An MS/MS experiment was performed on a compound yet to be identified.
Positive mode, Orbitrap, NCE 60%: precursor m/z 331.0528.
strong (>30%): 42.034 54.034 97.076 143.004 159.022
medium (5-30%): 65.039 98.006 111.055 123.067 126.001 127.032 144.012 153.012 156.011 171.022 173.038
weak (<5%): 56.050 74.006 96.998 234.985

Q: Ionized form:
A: [M+H]+
Q: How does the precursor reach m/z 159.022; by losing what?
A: C6H8N2O2S
Q: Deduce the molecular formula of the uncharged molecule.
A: C11H14N4O4S2
Q: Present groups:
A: carboxylic acid, sulfonamide, pyrazole, thiazole
Q: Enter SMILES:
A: Cc1n[nH]c(C)c1S(=O)(=O)NCCc1nc(C(=O)O)cs1
